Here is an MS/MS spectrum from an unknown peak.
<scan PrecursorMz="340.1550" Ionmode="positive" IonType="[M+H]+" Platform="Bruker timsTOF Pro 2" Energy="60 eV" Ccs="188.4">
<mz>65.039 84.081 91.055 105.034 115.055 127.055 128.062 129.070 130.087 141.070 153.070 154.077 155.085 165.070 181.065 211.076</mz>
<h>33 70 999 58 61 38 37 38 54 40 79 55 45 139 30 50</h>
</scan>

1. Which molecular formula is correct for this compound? C20H21NO4
2. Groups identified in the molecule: ester, amide, benzene ring, pyrrolidine
3. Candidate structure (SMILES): O=C(OCC(=O)N1CCCC1)c1ccccc1OCc1ccccc1
